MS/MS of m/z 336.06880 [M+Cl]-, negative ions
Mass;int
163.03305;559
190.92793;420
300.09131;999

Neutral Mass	301.0997
Candidate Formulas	C13H17ClFN3O2 (+0.2 ppm), C14H15N5OS (-1.1 ppm), C8H18Cl2FN7 (+3.1 ppm), C11H21F2NO2S2 (+4.1 ppm); 18 CHNOPSFCl formulas within 5 ppm
Formula	C14H15N5OS
Fragments	300.09131 C14H14N5OS-, 163.03305 C8H7N2S-
Smiles	Cc1nc(-n2cccc2)sc1C(=O)NCCn1cccn1
Name	4-methyl-N-[2-(1H-pyrazol-1-yl)ethyl]-2-(1H-pyrrol-1-yl)-1,3-thiazole-5-carboxamide
Instrument	Orbitrap ID-X
Collision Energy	NCE 20%
